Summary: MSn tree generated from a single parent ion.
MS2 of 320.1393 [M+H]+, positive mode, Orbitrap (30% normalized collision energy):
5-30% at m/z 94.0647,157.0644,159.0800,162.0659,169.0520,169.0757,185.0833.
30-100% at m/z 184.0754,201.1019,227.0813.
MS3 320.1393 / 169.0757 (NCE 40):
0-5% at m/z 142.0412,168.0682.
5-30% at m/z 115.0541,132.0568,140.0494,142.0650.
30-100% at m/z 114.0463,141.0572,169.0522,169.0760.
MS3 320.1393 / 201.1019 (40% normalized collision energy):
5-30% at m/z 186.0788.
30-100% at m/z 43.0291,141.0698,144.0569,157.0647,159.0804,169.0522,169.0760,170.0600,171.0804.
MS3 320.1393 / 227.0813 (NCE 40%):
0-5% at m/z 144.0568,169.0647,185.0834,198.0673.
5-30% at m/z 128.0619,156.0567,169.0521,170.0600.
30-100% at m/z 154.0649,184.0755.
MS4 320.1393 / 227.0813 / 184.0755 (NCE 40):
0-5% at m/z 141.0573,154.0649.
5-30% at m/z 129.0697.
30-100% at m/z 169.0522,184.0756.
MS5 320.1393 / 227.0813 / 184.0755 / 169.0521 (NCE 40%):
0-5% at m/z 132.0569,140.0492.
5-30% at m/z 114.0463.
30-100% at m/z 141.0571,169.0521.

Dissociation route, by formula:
C19H18N3O2+, minus C8H9NO2 gives C11H9N2+
C19H18N3O2+, minus C7H5NO gives C12H13N2O+
C19H18N3O2+, minus C6H7N gives C13H11N2O2+, minus CHNO gives C12H10NO+, minus CH3 gives C11H7NO+
FORMULA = C19H17N3O2
SMILES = COc1ccc2ccccc2c1C=NNC(=O)Nc1ccccc1
